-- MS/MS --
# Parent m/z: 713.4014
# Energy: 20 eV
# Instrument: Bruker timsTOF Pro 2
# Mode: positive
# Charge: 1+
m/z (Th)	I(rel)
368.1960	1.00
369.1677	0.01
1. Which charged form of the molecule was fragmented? [2M+Na]+
2. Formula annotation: C19H27N3O3
